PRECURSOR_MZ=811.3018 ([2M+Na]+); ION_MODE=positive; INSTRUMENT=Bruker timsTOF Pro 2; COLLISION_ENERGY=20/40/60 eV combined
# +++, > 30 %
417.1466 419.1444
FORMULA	C22H23ClN4O
PRECURSOR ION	C44H46Cl2N8NaO2+
